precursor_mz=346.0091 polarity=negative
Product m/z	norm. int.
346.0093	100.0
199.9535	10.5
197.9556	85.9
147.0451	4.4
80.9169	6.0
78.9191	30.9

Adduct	[M-H]-
Formula	C16H14BrNO3
Fragments	197.9556 C7H5BrNO-; 147.0451 C9H7O2-; 78.9191 Br-
Diagnostic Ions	78.9191 = bromide
Smiles	O=C(O)CC(NC(=O)c1ccccc1Br)c1ccccc1
Instrument	Bruker timsTOF Pro 2
Collision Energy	stepped 20/40/60 eV
Ccs	174.9
